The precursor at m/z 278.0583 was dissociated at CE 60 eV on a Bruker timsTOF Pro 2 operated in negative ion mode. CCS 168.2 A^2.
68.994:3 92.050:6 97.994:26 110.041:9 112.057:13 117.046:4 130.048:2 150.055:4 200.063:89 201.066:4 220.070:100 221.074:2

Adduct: [M-H]-
From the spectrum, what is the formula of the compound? C10H12F3N3OS
Which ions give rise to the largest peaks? 112.057 C6H7FN-, 110.041 C6H5FN-, 97.994 C3H2N2S-
Which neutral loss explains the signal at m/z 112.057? C4H4F2N2OS
Rings/DBs: 5
Structure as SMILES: O=C(Nc1nccs1)N1CCC(C(F)(F)F)CC1
What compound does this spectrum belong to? N-(1,3-thiazol-2-yl)-4-(trifluoromethyl)piperidine-1-carboxamide
